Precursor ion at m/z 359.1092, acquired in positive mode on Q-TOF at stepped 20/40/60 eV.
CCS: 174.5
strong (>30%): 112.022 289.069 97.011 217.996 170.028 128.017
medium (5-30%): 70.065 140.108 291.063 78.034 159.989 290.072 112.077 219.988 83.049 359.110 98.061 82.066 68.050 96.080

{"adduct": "[M+H]+", "formula": "C15H22N2O4S2", "smiles": "CC(=O)NCc1ccc(S(=O)(=O)N(CC2CCOC2)C2CC2)s1"}
